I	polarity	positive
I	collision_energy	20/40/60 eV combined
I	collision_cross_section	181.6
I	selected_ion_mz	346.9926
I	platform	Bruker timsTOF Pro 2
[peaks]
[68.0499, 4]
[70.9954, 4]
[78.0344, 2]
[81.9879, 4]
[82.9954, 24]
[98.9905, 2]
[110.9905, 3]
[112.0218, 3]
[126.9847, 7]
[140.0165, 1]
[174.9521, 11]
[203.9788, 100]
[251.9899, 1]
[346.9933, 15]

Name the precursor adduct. [M+H]+. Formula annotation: C12H11ClN2O4S2. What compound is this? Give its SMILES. CNS(=O)(=O)c1csc(C(=O)Nc2ccc(Cl)cc2O)c1.
